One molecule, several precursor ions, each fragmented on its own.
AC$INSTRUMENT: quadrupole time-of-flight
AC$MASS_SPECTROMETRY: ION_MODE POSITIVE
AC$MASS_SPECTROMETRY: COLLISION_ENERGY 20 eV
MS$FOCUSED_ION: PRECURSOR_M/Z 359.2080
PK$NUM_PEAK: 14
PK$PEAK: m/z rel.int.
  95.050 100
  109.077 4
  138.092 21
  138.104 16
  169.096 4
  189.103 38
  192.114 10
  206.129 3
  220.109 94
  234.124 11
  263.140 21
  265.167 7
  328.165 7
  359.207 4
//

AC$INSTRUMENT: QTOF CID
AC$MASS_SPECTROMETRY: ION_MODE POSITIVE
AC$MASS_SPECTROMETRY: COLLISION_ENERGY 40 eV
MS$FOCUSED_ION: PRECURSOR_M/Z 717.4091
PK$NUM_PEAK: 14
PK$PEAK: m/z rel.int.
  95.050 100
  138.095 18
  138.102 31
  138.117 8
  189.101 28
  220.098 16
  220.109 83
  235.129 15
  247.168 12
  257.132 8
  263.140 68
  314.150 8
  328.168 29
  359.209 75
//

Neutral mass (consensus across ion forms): 358.2007 from 359.2080 as [M+H]+, 358.2009 from 717.4091 as [2M+H]+
Question: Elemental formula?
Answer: C19H26N4O3
Question: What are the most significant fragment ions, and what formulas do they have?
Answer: from the [2M+H]+ precursor, 359.209 C19H27N4O3+, 263.140 C14H19N2O3+, 220.109 C11H14N3O2+, 138.102 C7H12N3+, 95.050 C6H7O+
Question: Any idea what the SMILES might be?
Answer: CCN(Cc1occc1C)C(=O)C1CC(=O)N(C)C1c1cnn(C)c1C
